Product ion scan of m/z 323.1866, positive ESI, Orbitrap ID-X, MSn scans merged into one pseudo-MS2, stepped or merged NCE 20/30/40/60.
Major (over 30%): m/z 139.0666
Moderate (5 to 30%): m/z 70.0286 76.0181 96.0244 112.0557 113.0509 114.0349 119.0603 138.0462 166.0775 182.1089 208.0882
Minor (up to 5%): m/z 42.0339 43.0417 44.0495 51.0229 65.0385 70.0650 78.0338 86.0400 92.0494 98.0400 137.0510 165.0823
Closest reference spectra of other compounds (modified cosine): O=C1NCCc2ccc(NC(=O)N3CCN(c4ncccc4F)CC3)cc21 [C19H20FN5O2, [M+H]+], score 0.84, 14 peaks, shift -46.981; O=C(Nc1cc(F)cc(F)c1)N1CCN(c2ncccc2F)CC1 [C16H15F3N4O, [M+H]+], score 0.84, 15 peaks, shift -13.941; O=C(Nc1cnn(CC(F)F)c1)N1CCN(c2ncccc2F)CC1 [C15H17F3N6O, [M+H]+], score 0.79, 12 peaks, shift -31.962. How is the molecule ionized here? [M+H]+. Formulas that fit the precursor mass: C15H27FO6 (+0.5 ppm), C19H30S2 (+1.3 ppm), C11H26N6O3S (+1.9 ppm), C16H31FOS2 (-2.2 ppm), C16H23FN4O2 (-3.7 ppm); 13 CHNOPSFCl formulas within 5 ppm. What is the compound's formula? C16H23FN4O2. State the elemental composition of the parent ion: C16H24FN4O2+. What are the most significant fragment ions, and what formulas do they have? 208.0882 C10H11FN3O+, 182.1089 C9H13FN3+, 166.0775 C8H9FN3+, 139.0666 C7H8FN2+, 76.0181 C5H2N+. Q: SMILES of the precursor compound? CC1(CNC(=O)N2CCN(c3ncccc3F)CC2)CCOC1.
